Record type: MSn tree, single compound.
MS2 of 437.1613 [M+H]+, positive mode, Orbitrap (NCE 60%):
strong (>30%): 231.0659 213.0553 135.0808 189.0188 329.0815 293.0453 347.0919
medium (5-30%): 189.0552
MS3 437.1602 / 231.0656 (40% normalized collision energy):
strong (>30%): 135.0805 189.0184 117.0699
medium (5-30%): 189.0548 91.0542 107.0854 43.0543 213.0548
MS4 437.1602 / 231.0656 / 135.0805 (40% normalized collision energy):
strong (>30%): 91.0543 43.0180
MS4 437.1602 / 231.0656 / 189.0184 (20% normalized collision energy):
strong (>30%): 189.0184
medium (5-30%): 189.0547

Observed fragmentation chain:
C25H25O7+, minus C12H14O3 gives C13H11O4+, minus C3H6 gives C10H5O4+
FORMULA: C25H24O7
CLASS: Isoflavans
NP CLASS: Shikimates and Phenylpropanoids > Isoflavonoids
SMILES: CC(C)=CCc1c2c(c(O)c3c1OC1Oc4cc(O)ccc4C1(O)C3=O)C=CC(C)(C)O2
NAME: Erysenegalensein J
